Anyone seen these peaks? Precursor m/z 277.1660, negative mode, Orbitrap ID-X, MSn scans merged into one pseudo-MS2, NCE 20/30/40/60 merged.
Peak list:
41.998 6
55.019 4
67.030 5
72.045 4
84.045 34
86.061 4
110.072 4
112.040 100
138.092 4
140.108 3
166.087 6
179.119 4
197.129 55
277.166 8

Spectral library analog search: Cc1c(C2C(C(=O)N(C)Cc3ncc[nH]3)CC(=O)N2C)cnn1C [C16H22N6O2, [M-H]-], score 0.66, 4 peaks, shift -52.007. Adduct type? [M-H]-. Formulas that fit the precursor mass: C9H23ClN8 (-0.5 ppm), C13H26O6 (+1.2 ppm), C14H30OS2 (-1.9 ppm), C14H22N4O2 (-3.6 ppm). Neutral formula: C14H22N4O2. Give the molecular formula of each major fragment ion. 197.129 C10H17N2O2-; 166.087 C9H12NO2-; 112.040 C5H6NO2-; 84.045 C4H6NO-; 41.998 CNO-. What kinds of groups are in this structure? amide; pyrazole. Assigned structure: CN(Cc1ccn[nH]1)C(=O)CCC(=O)NC1CCCC1.
